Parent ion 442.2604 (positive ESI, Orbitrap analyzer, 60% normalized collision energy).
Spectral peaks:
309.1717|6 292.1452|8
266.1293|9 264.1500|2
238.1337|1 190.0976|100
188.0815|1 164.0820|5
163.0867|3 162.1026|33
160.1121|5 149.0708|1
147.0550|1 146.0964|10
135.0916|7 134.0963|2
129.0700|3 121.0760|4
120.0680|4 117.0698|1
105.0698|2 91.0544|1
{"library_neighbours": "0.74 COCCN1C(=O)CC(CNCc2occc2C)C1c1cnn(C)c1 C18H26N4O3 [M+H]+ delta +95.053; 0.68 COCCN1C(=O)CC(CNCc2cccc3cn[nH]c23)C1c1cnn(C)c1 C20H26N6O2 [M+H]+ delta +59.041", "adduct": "[M+H]+", "formula": "C27H31N5O", "groups": "amide, secondary amine, tertiary amine, benzene ring, pyridine, piperazine", "smiles": "O=C(NCCN1CCc2ccccc2C1)c1ccnc(N2CCNC(c3ccccc3)C2)c1", "name": "2-(3-PHENYLPIPERAZIN-1-YL)-N-[2-(1,2,3,4-TETRAHYDROISOQUINOLIN-2-YL)ETHYL]PYRIDINE-4-CARBOXAMIDE"}
